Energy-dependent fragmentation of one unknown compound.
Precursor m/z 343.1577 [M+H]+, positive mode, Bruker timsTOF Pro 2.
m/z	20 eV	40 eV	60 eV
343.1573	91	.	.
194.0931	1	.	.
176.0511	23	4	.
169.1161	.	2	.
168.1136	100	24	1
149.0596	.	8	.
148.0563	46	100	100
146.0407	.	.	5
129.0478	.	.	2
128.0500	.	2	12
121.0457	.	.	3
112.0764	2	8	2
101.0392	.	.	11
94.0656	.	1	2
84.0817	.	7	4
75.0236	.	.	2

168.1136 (C8H14N3O+) dominates at low energy and 148.0563 (C9H7FN+) at high energy.
formula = C18H19FN4O2
smiles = C1CC(c2nc(C)no2)CCN1C(=O)Cc1c[nH]c2cc(F)ccc12
